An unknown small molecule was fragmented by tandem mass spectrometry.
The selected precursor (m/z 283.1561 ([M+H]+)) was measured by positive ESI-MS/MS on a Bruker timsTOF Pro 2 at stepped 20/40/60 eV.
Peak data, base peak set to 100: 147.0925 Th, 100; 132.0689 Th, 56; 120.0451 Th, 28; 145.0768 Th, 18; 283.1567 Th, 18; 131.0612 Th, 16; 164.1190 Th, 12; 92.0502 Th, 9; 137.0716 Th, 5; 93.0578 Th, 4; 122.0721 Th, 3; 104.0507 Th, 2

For [M+H]+ the neutral molecule weighs 283.1561 - 1.0073 = 282.1488.
Mass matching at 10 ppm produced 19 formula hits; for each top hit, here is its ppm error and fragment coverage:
C13H19FN4O2 -1.3 ppm, 99%
C16H18N4O +2.7 ppm, 99%
C14H23N2O2P -3.2 ppm, 94%
C9H15FN10 +8.2 ppm, 86%
C13H22N4OS -9.2 ppm, 99%
Equal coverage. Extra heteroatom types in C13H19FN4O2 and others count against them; C16H18N4O stands (+2.7 ppm, RDBE 10).
Formulas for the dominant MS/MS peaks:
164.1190 C9H14N3+, loss of C7H5NO
147.0925 C9H11N2+, loss of C7H8N2O
145.0768 C9H9N2+, loss of C7H10N2O
137.0716 C7H9N2O+, loss of C9H10N2
132.0689 C8H8N2+, loss of C8H11N2O
131.0612 C8H7N2+, loss of C8H12N2O
120.0451 C7H6NO+, loss of C9H13N3
93.0578 C6H7N+, loss of C10H12N3O
92.0502 C6H6N+, loss of C10H13N3O
Structural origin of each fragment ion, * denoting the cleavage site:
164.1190 *NC(c1nccc(C)n1)C1CC1
147.0925 *C(c1nccc(C)n1)C1CC1
145.0768 *C(c1nccc(C)n1)C1CC1
137.0716 *NC(=O)Cc1cccnc1
Assigned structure Cc1ccnc(C(NC(=O)Cc2cccnc2)C2CC2)n1; molecular formula C16H18N4O.
